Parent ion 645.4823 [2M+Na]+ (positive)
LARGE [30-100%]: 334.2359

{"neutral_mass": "311.2460", "formula": "C18H33NO3", "fragments": "334.2359 C18H33NNaO3+", "instrument": "Bruker timsTOF Pro 2", "collision_energy": "40 eV", "ccs": "268.2"}
